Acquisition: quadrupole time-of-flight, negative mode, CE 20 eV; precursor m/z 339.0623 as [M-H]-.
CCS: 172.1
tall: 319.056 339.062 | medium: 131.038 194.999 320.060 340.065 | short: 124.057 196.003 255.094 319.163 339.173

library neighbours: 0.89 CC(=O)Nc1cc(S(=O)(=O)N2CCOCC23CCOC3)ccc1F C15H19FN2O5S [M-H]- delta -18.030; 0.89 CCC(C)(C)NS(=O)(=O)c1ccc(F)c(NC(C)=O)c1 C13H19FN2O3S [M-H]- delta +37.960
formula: C15H14F2N2O3S
precursor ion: C15H13F2N2O3S-
rdbe: 9
groups: amide, aniline nitrogen, sulfonamide, benzene ring, aryl fluoride
smiles: CC(=O)Nc1cc(S(=O)(=O)Nc2cc(C)ccc2F)ccc1F
